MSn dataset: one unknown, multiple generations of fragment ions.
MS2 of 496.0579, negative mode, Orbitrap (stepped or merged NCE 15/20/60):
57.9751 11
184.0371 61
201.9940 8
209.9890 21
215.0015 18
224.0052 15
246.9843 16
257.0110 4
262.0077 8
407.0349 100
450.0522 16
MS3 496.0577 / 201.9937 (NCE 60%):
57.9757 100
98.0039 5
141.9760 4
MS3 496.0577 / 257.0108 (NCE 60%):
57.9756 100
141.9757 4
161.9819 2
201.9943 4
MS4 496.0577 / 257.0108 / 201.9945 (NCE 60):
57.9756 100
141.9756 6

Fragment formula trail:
C19H14ClF3N7O2S-, minus C10H10ClN3O2 gives C9H4F3N4S-, minus CHN3 gives C8H3F3NS-
The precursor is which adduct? [M+HCOO]-
Formula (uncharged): C18H13ClF3N7S
Which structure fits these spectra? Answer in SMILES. Cn1c(SCc2nnnn2-c2ccc(C(F)(F)F)cc2)nnc1-c1ccccc1Cl
